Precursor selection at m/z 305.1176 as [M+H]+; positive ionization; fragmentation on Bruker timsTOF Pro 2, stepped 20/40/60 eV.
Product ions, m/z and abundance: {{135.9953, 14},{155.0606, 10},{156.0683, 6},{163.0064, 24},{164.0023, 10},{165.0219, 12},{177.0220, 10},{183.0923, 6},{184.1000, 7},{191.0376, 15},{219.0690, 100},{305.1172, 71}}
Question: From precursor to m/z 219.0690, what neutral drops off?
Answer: C3H6N2O
Question: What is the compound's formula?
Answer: C15H17ClN4O
Question: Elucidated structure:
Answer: N#Cc1ccc(N2CCCC(N3CCNC3=O)C2)cc1Cl
